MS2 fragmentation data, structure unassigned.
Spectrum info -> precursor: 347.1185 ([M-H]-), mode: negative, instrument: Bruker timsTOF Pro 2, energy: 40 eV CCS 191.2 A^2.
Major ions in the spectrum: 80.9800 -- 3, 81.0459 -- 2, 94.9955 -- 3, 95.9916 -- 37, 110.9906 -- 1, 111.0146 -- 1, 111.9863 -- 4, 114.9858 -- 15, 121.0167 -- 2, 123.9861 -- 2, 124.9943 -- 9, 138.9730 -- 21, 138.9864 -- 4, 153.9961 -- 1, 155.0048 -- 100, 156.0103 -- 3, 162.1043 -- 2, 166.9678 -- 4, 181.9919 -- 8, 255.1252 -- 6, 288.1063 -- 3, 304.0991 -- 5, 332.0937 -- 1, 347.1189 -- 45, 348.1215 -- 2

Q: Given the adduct [M-H]-, what is the neutral mass? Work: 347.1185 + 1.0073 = 348.1258 Da.
Neutral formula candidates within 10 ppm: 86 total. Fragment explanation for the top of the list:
C16H20N4O3S +0.5 ppm, 99%
C13H21FN4O4S -2.8 ppm, 99%
C11H21ClN8OS +2.9 ppm, 99%
C10H21N8O2PS +3.4 ppm, 96%
C14H25N2O4PS -4.3 ppm, 98%
Parsimony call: C16H20N4O3S (+0.5 ppm, RDBE 9) beats C13H21FN4O4S, which covers the fragments equally but needs more heteroatom kinds.
Fragment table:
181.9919 C7H4NO3S-, loss of C9H15N3
166.9678 C6HNO3S-, loss of C10H18N3
138.9864 C6H3O2S-, loss of C10H16N4O
138.9730 C5HNO2S-, loss of C11H18N3O
111.9863 C4H2NOS-, loss of C12H17N3O2
95.9916 C4H2NS-, loss of C12H17N3O3
Fragments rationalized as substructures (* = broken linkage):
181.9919 *C(=O)Nc1cc(C(=O)OC)cs1
166.9678 *OC(=O)c1csc(NC(*)=O)c1
138.9864 *c1cc(C(=O)OC)cs1
138.9730 *Nc1cc(C(=O)O*)cs1
Formula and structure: C16H20N4O3S; COC(=O)c1csc(NC(=O)N2CCC(c3ccnn3C)CC2)c1
